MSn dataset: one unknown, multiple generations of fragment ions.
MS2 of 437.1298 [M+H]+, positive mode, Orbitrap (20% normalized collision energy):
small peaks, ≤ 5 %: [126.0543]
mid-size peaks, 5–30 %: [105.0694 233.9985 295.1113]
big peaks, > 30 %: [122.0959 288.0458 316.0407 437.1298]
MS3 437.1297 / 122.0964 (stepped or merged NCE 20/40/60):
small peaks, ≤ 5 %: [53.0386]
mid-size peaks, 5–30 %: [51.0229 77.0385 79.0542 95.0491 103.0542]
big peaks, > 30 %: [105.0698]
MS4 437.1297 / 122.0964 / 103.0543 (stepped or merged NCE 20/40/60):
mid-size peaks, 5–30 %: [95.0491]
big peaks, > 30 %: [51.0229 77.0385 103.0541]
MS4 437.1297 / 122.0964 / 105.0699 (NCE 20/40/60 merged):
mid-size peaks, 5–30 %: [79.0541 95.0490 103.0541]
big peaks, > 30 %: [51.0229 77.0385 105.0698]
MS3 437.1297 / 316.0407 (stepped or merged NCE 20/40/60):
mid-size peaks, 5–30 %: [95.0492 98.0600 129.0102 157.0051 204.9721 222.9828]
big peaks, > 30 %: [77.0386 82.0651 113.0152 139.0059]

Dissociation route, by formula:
C21H26ClN2O4S+, minus C13H14ClNO4S gives C8H12N+, minus H5N gives C8H7+
C21H26ClN2O4S+, minus C13H14ClNO4S gives C8H12N+, minus H3N gives C8H9+
C21H26ClN2O4S+, minus C8H11N gives C13H15ClNO4S+
formula	C21H25ClN2O4S
smiles	COc1ccc(Cl)cc1S(=O)(=O)N1CCC(C(=O)NCCc2ccccc2)CC1
